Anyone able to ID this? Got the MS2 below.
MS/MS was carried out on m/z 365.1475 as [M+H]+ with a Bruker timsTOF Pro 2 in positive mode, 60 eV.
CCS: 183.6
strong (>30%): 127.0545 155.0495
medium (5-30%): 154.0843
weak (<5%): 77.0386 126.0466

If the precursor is [M+H]+, then M = 365.1475 - 1.0073 = 364.1402 Da.
Formula: C19H19F3N2O2, +1.0 ppm, RDBE 10 (one of 93 candidates at 10 ppm).
So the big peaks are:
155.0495 C11H7O+, loss of C8H13F3N2O
154.0843 C6H11F3N+, loss of C13H9NO2
127.0545 C10H7+, loss of C9H13F3N2O2
For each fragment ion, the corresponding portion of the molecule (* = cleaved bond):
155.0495 *C(=O)c1ccc2ccccc2c1
154.0843 *N1CCCC(C(F)(F)F)C1
127.0545 *c1ccc2ccccc2c1
Formula C19H19F3N2O2 - structure O=C(NCC(=O)N1CCCC(C(F)(F)F)C1)c1ccc2ccccc2c1.
